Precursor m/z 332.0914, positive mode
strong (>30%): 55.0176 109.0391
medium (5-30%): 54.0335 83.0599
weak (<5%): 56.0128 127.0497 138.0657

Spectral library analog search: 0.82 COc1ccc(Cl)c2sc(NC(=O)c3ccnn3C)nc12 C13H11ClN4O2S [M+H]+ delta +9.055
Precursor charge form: [M+H]+
Which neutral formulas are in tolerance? C10H11F2N7O4 (+0.2 ppm), C12H23ClFNO2S2 (-0.5 ppm), C15H14ClN5O2 (+1.6 ppm), C10H15Cl2N9 (+4.2 ppm), C9H15F2N3O8 (+4.2 ppm); 38 CHNOPSFCl formulas within 5 ppm
Provide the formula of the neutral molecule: C15H14ClN5O2
Which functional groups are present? amide; benzene ring; pyrazole; aryl chloride
Which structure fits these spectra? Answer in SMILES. Cn1nccc1C(=O)NCCc1nc(-c2cccc(Cl)c2)no1
Instrument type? Orbitrap ID-X
Collision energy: NCE 60%
